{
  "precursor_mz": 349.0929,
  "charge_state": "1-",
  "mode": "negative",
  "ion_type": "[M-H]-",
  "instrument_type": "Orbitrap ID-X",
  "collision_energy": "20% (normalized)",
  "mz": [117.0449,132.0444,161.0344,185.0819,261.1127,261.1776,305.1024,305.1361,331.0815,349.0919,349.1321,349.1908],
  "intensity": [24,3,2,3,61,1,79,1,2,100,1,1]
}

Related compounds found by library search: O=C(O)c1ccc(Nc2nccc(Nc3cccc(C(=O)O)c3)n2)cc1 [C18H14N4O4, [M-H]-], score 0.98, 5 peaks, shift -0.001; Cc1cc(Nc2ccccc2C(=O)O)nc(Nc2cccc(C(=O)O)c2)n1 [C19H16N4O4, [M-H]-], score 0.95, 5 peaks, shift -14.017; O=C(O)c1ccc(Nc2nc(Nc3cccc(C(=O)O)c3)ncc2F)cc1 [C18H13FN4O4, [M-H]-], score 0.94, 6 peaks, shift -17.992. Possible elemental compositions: C12H15N8O3P (-0.8 ppm), C14H18F3N2O3P (-1.5 ppm), C11H25ClFN2O3PS (+1.6 ppm), C18H14N4O4 (-3.8 ppm), C16H21F3OS2 (+4.5 ppm); 54 CHNOPSFCl formulas within 5 ppm. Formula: C18H14N4O4. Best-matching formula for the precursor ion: C18H13N4O4-. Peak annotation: 305.1024 C17H13N4O2-, 261.1127 C16H13N4-. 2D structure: O=C(O)c1ccc(Nc2ccnc(Nc3cccc(C(=O)O)c3)n2)cc1.
